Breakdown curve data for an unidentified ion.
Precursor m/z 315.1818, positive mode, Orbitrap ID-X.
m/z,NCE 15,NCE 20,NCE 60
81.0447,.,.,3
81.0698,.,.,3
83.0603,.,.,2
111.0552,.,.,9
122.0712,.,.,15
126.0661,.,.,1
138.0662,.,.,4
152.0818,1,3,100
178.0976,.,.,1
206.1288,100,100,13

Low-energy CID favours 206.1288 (C11H16N3O+), whereas high-energy CID favours 152.0818 (C7H10N3O+).
Determine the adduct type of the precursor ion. [M+H]+. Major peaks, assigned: 206.1288 C11H16N3O+; 152.0818 C7H10N3O+; 122.0712 C6H8N3+. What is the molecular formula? C17H22N4O2. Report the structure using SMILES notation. COc1nccnc1N1CCCC(COc2ccnc(C)c2)C1. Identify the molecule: 2-methoxy-3-(3-{[(2-methylpyridin-4-yl)oxy]methyl}piperidin-1-yl)pyrazine.
